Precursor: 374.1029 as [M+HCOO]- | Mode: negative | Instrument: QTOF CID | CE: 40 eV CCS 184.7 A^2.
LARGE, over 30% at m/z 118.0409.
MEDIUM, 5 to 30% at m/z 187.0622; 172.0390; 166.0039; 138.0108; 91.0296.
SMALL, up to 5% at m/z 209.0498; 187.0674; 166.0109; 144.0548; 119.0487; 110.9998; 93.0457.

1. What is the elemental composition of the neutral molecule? C16H16ClN5O
2. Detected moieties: urea, benzene ring, pyridine, aryl chloride
3. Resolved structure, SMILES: CC(NC(=O)NCc1ccc(Cl)cc1)c1nnc2ccccn12
